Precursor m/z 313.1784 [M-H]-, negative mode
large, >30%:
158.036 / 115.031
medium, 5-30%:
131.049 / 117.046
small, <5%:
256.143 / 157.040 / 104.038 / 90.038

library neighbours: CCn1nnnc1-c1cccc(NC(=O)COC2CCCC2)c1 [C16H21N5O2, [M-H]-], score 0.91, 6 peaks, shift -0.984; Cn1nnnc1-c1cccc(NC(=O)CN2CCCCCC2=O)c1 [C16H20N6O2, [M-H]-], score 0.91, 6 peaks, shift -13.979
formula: C16H22N6O
fragments: 117.046 C7H5N2-
groups: amide; tertiary amine; benzene ring; piperidine
smiles: CC1CCN(CC(=O)Nc2cccc(-c3nnnn3C)c2)CC1
name: N-[3-(1-methyl-1H-1,2,3,4-tetrazol-5-yl)phenyl]-2-(4-methylpiperidin-1-yl)acetamide
instrument: Bruker timsTOF Pro 2
collision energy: 60 eV
ccs: 182.2
